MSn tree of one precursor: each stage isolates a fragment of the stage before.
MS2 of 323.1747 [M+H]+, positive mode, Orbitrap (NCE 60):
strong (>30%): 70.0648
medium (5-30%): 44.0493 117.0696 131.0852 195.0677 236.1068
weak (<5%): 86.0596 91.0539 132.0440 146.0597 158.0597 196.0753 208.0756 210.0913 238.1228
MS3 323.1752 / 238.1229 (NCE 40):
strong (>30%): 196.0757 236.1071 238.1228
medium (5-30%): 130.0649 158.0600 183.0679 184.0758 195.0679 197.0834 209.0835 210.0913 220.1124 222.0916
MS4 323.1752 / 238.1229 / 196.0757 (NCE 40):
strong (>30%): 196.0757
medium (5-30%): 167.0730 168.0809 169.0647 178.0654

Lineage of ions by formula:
C20H23N2O2+, minus C4H7NO gives C16H16NO+, minus C3H6 gives C13H10NO+
{"formula": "C20H22N2O2", "name": "Gelsemine", "smiles": "N1(C)CC2(C=C)C3CC4OCC3C1C2C41C(=O)Nc2ccccc21"}
